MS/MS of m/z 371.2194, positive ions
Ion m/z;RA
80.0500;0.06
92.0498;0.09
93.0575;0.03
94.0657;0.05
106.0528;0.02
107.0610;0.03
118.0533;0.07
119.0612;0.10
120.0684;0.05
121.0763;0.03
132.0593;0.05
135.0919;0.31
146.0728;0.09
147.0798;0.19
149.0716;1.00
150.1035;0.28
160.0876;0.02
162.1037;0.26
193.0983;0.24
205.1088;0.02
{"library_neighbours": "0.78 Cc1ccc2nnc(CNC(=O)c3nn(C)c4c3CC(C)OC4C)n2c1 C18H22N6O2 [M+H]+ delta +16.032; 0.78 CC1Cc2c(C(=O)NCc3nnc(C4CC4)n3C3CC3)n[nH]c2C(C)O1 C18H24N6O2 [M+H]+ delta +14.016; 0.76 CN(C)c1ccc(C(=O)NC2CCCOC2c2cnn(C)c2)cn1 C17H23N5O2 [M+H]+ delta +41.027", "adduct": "[M+H]+", "formula": "C19H26N6O2", "fragments": "193.0983 C10H13N2O2+, 162.1037 C9H12N3+, 150.1035 C8H12N3+, 149.0716 C8H9N2O+, 135.0919 C8H11N2+", "smiles": "CC1Cc2c(C(=O)N3CCc4nc(N(C)C)ncc4C3)nn(C)c2C(C)O1", "instrument": "Bruker timsTOF Pro 2", "collision_energy": "60 eV", "ccs": "200.6"}
